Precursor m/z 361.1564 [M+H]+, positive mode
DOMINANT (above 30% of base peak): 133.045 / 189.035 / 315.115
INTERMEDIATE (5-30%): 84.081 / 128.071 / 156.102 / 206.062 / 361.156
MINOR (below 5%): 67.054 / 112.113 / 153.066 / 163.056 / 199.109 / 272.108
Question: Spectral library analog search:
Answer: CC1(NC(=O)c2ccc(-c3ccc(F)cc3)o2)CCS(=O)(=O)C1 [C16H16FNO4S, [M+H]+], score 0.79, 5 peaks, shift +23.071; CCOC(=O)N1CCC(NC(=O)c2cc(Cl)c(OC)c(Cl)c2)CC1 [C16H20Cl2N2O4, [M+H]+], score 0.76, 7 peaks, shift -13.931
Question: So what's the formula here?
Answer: C19H21FN2O4
Question: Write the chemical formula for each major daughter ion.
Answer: 315.115 C17H16FN2O3+, 206.062 C11H9FNO2+, 189.035 C11H6FO2+, 133.045 C9H6F+, 84.081 C5H10N+
Question: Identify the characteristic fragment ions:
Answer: 84.081 = tetrahydropyridinium (piperidine type)
Question: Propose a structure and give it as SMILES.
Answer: C1CC(NC(=O)c2ccc(-c3ccc(F)cc3)o2)CCN1C(=O)OCC
Question: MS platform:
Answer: Bruker timsTOF Pro 2
Question: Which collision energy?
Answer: 20/40/60 eV combined
Question: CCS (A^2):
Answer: 189.7
